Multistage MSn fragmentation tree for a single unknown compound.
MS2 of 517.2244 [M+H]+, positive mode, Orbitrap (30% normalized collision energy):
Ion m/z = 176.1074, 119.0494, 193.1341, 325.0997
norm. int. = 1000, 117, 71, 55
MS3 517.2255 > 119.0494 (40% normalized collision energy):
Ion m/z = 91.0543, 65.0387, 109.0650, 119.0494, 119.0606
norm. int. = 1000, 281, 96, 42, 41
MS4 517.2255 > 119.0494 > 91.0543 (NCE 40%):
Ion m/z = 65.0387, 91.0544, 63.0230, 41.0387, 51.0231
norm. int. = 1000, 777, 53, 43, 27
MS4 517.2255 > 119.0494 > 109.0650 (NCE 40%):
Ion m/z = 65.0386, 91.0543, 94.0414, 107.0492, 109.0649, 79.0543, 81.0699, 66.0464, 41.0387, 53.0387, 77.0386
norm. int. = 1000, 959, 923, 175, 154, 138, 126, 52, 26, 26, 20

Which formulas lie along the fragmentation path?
C31H34ClN2O3+ -(C23H27ClN2O2)-> C8H7O+ -(CO)-> C7H7+
1. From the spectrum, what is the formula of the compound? C31H33ClN2O3
2. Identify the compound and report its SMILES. Cc1ccc(C(=O)N(CCCN)C(c2oc3cc(Cl)ccc3c(=O)c2Cc2ccccc2)C(C)C)cc1
